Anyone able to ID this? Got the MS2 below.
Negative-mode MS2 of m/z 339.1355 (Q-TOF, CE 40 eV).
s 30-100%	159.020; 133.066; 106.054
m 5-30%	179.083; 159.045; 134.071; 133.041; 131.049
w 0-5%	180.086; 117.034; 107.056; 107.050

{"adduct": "[M-H]-", "fragments": "179.083 C9H11N2O2-; 159.045 C10H7O2-; 159.020 C8H3N2O2-; 133.066 C9H9O-; 106.054 C6H6N2-", "formula": "C19H20N2O4", "rdbe": "11", "groups": "amide; carbamate; benzene ring", "smiles": "CCOC(=O)Nc1ccc(NC(=O)C2CCOc3ccccc32)cc1", "name": "ethyl N-[4-(3,4-dihydro-2H-1-benzopyran-4-amido)phenyl]carbamate"}
